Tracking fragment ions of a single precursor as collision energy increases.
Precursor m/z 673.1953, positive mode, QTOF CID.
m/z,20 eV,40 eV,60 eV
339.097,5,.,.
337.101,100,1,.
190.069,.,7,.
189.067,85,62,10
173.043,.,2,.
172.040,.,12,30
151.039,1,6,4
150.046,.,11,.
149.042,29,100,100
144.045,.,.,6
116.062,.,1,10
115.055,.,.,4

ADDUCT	[2M+H]+
FORMULA	C19H16N2O2S
SMILES	O=C(NC1CCSc2ccccc21)c1cc2ccccc2c(=O)[nH]1
